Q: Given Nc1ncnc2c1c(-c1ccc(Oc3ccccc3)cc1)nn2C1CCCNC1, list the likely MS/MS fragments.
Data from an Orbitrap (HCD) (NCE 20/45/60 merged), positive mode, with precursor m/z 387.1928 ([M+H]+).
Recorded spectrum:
55.0540=2.8
56.0493=13.0
84.0804=57.0
111.0438=2.2
183.0792=3.0
184.0745=2.7
209.0462=3.2
277.1091=2.8
287.0936=6.8
304.1198=100.0
387.1927=52.9
